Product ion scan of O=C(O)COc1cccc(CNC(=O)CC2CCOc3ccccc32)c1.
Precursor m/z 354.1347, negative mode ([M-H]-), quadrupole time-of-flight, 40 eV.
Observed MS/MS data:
122.061 16 C7H8NO-
132.059 5 C9H8O-
145.066 7 C10H9O-
147.082 87 C10H11O-
148.041 23 C8H6NO2-
164.072 3 C9H10NO2-
172.077 5 C11H10NO-
173.061 27 C11H9O2-
190.088 4 C11H12NO2-
268.098 3 C16H14NO3-
278.119 3 C18H16NO2-
296.130 100 C18H18NO3-
